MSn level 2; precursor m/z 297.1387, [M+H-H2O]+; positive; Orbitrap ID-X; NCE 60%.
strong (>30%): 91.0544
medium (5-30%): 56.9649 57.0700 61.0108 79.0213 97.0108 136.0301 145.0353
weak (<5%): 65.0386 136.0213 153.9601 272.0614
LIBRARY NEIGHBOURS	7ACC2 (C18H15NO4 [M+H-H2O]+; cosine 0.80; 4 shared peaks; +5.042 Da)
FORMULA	C21H18N2O
SMILES	c1(C(O)c2nc3ccccc3n2Cc2ccccc2)ccccc1
